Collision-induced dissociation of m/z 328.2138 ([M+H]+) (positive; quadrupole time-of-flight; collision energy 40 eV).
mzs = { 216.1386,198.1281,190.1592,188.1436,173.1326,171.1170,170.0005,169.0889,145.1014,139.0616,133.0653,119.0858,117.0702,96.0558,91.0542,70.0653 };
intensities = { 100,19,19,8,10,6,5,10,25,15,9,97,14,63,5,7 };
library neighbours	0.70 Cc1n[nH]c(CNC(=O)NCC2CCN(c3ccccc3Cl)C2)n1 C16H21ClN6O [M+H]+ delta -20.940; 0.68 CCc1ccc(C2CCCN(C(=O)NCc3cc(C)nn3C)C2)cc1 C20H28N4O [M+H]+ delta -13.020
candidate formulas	C15H26FN5O2 (-1.6 ppm), C18H25N5O (+1.9 ppm), C18H33NS2 (+3.3 ppm), C13H25F4N5 (+5.9 ppm), C17H29NO5 (+6.0 ppm); 17 CHNOPSFCl formulas within 10 ppm
formula	C18H25N5O
fragments	216.1386 C14H18NO+, 198.1281 C14H16N+, 145.1014 C11H13+, 119.0858 C9H11+, 96.0558 C4H6N3+
smiles	CCc1ccc(C2CCCN(C(=O)NCc3ncn(C)n3)C2)cc1
